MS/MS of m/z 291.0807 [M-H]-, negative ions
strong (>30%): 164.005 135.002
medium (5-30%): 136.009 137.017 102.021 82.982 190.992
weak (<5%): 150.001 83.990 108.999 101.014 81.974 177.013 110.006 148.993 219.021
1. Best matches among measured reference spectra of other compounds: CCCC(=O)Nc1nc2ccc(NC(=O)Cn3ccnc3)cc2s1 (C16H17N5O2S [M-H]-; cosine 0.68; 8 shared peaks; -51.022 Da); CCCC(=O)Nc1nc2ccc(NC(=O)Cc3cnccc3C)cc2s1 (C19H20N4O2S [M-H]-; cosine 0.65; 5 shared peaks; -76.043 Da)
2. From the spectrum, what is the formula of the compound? C14H16N2O3S
3. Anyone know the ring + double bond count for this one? 8
4. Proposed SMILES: O=C(Nc1ccc2[nH]c(=O)sc2c1)C1CCC(O)CC1
5. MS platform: Bruker timsTOF Pro 2
6. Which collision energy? 60 eV
7. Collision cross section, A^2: 182.3
